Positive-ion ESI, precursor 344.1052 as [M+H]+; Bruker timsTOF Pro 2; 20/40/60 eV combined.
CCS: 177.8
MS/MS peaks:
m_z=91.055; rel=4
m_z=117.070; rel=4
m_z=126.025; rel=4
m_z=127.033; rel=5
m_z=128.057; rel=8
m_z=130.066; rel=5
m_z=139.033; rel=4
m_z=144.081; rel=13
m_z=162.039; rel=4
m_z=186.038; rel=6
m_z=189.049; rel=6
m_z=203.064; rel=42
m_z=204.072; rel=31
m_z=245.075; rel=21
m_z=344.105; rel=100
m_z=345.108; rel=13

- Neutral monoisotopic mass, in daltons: 343.0966
- Which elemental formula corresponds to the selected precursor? C15H17F3N3OS+
- Can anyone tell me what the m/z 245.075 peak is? C13H13N2OS+
- The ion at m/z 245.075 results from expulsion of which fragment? C2H4F3N
- Write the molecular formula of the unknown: C15H16F3N3OS
- From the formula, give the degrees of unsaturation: 8
- SMILES: Cc1[nH]c(SCC(=O)NCC(F)(F)F)nc1Cc1ccccc1
